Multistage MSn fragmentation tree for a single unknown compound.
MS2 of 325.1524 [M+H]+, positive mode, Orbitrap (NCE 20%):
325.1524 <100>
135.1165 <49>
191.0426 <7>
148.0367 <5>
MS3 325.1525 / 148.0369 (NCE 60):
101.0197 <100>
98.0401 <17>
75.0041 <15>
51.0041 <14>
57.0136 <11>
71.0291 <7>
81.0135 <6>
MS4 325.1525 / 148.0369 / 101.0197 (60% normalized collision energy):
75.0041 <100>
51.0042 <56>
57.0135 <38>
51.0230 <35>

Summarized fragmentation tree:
C17H20F3N2O+, minus C11H15NO gives C6H5F3N+, minus CH2FN gives C5H3F2+
Predicted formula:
C17H19F3N2O
Structure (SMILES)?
O=C(Nc1ccc(F)c(F)c1F)NC12CC3CC(CC(C3)C1)C2
